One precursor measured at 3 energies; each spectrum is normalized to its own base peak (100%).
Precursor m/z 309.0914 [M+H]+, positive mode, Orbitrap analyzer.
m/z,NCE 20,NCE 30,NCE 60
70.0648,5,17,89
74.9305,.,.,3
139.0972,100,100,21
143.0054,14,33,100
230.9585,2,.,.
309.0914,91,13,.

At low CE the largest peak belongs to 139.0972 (C6H11N4+); by high CE, 143.0054 (C7H5ClF+) is largest.
Fragment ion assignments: 143.0054 C7H5ClF+, 139.0972 C6H11N4+, 70.0648 C4H8N+
Molecular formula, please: C14H14ClFN4O
Proposed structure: Clc1cccc(F)c1CC(=O)N1CCC(n2nccn2)C1
